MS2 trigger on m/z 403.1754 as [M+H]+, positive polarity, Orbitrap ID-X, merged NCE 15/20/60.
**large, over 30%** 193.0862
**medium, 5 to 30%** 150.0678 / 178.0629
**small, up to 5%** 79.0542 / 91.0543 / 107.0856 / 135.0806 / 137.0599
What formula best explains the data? C22H26O7. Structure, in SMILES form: COc1c(C)c(O)c(C)c(C)c1C(=O)Oc1c(C)c(C)c(C(=O)O)c(OC)c1C.
